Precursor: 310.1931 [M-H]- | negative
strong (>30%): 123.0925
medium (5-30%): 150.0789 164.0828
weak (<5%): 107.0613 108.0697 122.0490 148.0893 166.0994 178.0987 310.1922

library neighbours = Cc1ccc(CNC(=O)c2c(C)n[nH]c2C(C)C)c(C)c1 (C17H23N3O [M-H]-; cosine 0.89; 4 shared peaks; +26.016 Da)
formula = C19H25N3O
fragments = 164.0828 C8H10N3O-; 150.0789 C8H10N2O-; 123.0925 C7H11N2-; 122.0490 C6H6N2O-; 108.0697 C6H8N2-
rdbe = 9
smiles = n1[nH]c(C(C)C)c(C(=O)NCC2CCCc3ccccc32)c1C
instrument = Bruker timsTOF Pro 2
collision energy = 40 eV
ccs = 186.3
